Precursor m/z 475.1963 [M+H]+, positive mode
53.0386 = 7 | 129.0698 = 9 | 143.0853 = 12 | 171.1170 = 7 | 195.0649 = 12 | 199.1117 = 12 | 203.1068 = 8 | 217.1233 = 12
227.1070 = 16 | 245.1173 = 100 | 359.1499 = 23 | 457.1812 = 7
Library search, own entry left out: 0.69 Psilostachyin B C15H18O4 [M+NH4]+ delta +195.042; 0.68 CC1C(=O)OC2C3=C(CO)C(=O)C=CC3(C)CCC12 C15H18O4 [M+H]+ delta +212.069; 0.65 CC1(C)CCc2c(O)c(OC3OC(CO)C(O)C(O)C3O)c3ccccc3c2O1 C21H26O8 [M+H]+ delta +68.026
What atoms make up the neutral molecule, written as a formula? C25H30O9
Biosynthetic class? Terpenoids; Sesquiterpenoids
Which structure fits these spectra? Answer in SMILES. C=C1CC(OC(=O)C(=CCO)COC(=O)C(C)=CCO)C2C(=C)C(=O)OC2C2C(C)C(=O)CC12
What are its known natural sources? Perityle vaseyi, Perityle emoryi
MS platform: Orbitrap ID-X
Collision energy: NCE 15/20/60 merged
